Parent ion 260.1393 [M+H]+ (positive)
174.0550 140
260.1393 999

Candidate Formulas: C14H17N3O2 (-0.2 ppm), C11H21ClF3N (+2.2 ppm), C9H18ClN7 (+3.1 ppm), C9H20F3N3S (-3.8 ppm), C9H17F4N3O (+4.8 ppm); 8 CHNOPSFCl formulas within 5 ppm
Formula: C14H17N3O2
Groups: imide; secondary amine; tertiary amine; benzene ring; piperazine
Smiles: O=C1c2ccccc2C(=O)N1CCN1CCNCC1
Instrument: Orbitrap ID-X
Collision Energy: NCE 20%
